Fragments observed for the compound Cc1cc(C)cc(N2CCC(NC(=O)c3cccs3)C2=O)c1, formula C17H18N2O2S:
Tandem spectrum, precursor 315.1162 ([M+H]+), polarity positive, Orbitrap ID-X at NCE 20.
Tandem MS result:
Major [30-100%]: 110.9899; 188.1070; 297.1057; 315.1160
Moderate [5-30%]: 269.1107
Minor [0-5%]: 134.0965
